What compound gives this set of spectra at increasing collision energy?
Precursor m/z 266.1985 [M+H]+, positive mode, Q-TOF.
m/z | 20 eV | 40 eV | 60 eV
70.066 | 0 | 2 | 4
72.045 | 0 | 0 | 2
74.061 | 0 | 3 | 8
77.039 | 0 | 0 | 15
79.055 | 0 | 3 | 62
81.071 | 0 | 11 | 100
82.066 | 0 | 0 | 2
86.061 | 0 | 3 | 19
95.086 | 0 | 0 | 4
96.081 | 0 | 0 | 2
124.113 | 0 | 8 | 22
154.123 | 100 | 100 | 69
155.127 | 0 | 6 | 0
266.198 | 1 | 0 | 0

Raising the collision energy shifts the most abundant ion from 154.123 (C9H16NO+) to 81.071 (C6H9+).
- Write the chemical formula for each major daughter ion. 154.123 C9H16NO+, 124.113 C8H14N+, 86.061 C4H8NO+, 81.071 C6H9+, 79.055 C6H7+, 77.039 C6H5+
- What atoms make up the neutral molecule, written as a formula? C13H23N5O
- Which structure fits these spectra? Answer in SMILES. C(c1nnnn1CCC)N1CCOC2(CCCC2)C1
